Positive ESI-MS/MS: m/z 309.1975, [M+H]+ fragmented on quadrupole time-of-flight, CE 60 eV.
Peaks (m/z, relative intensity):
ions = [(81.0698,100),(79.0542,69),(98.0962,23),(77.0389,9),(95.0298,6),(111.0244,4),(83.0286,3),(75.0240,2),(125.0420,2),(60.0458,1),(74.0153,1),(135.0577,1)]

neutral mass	308.1900
fragments	98.0962 C6H12N+, 81.0698 C6H9+, 79.0542 C6H7+
formula	C17H25FN2O2
groups	amide; secondary amine; benzene ring; aryl fluoride
smiles	CC(=O)NC1CCC(NC(C)COc2ccc(F)cc2)CC1
